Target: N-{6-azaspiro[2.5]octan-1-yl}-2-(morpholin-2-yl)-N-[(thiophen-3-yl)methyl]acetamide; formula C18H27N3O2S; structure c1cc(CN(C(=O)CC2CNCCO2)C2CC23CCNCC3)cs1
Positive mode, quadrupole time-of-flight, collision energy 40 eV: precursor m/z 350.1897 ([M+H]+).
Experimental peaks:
82.0657:4[C5H8N+] 86.0611:10[C4H8NO+] 97.0114:100[C5H5S+] 108.0817:11[C7H10N+] 110.0607:3[C6H8NO+] 110.0972:37[C7H12N+] 128.0716:12[C6H10NO2+] 164.1085:3[C10H14NO+] 180.0487:14[C9H10NOS+] 192.0491:3[C10H10NOS+] 206.1004:9[C12H16NS+] 223.1271:4[C12H19N2S+] 289.1376:15[C16H21N2OS+] 350.1898:4[C18H28N3O2S+]
